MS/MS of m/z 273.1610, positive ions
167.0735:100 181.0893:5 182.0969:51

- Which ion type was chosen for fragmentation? [M+H]+
- Molecular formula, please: C16H20N2O2
- Annotated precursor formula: C16H21N2O2+
- What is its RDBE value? 8
- Anyone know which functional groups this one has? alcohol, secondary amine, benzene ring, pyridine
- Give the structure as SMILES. Cc1ccc(C(NCC(O)CO)c2ccccn2)cc1
- Instrument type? Bruker timsTOF Pro 2
- Collision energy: 40 eV
